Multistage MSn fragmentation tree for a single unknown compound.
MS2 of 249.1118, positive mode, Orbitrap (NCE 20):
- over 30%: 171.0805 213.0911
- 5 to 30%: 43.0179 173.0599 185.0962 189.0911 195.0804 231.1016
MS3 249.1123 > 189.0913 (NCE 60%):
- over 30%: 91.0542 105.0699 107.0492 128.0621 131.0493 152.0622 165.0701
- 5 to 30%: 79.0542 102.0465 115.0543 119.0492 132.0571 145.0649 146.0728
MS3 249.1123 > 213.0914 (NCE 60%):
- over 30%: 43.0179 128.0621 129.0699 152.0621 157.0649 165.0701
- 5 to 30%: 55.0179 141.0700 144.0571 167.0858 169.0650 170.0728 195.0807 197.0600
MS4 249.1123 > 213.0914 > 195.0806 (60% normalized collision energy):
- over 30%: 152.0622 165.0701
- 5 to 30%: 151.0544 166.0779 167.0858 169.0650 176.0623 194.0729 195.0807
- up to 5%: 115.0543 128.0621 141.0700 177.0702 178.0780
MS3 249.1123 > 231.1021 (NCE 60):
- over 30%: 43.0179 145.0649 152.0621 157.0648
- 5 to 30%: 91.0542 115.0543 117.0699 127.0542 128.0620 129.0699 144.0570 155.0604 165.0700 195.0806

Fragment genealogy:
C14H17O4+ -(C2H4O2)-> C12H13O2+
C14H17O4+ -(H4O2)-> C14H13O2+ -(H2O)-> C14H11O+
C14H17O4+ -(H2O)-> C14H15O3+
Q: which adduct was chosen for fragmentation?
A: [M+H]+
Q: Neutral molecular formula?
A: C14H16O4
Q: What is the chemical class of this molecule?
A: 2-benzopyrans
Q: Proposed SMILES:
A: CC(=O)CCCC1Cc2cccc(O)c2C(=O)O1
Q: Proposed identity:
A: 3-(4-Oxopentyl)-8-hydroxy-3,4-dihydro-1H-2-benzopyran-1-one
Q: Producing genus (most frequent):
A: Penicillium
